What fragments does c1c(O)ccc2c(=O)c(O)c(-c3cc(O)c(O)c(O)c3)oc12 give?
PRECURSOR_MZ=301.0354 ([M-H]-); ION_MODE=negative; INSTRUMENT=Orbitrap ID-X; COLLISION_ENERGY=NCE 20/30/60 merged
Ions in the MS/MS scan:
minor (≤ 5 %)	155.035
intermediate (5–30 %)	81.034, 91.018, 135.008, 153.019, 165.019
dominant (> 30 %)	109.029, 137.024, 163.003, 301.034
